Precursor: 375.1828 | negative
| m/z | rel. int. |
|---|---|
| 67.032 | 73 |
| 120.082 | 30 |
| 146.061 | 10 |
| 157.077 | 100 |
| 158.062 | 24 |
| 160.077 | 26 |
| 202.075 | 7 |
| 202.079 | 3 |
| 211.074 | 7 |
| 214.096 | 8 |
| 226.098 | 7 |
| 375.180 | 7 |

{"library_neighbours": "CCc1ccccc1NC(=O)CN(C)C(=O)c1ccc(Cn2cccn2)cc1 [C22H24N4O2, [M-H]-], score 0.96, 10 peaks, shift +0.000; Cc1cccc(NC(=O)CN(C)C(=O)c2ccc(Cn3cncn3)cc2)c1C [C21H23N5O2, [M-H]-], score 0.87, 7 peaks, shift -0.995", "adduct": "[M-H]-", "candidate_formulas": "C22H24N4O2 (+0.4 ppm), C16H30Cl2N6 (-2.2 ppm), C21H29ClN2O2 (-4.5 ppm), C16H26F2N4O4 (-5.7 ppm); 68 CHNOPSFCl formulas within 10 ppm", "formula": "C22H24N4O2", "fragments": "160.077 C10H10NO-, 158.062 C10H8NO-, 157.077 C10H9N2-, 120.082 C8H10N-, 67.032 C3H3N2-", "smiles": "Cc1cccc(C)c1NC(=O)CN(C)C(=O)c1ccc(Cn2cccn2)cc1", "name": "N-(2,6-dimethylphenyl)-2-(N-methyl-1-{4-[(1H-pyrazol-1-yl)methyl]phenyl}formamido)acetamide", "instrument": "Bruker timsTOF Pro 2", "collision_energy": "40 eV", "ccs": "198.9"}
